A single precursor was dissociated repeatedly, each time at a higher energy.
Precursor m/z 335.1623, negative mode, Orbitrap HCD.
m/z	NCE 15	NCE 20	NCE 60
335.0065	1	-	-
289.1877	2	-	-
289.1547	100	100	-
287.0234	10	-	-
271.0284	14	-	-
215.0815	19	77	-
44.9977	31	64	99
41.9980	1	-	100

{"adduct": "[M+HCOO]-", "fragments": "215.0815 C12H11N2O2-, 44.9977 CHO2-, 41.9980 CNO-", "formula": "C16H22N2O3", "smiles": "c1ccc2c(CC(CO)NC(=O)OC(C)(C)C)c[nH]c2c1", "name": "Boc-d-tryptophanol"}
